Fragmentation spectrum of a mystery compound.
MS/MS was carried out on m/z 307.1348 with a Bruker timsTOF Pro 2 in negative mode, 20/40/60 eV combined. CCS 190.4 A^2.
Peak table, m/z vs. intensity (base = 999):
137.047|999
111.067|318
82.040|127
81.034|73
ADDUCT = [M-H]-
FORMULA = C13H20N6OS
SMILES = CCCc1nc(NC(=O)NCCc2nnc[nH]2)sc1CC
